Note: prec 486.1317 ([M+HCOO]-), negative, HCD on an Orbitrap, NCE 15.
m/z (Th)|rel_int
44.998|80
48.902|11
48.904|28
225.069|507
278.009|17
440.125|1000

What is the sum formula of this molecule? C20H22F3N3O3S. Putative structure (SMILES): O=S(=O)(CCNC(=O)c1ccccc1C(F)(F)F)N1CCN(c2ccccc2)CC1.
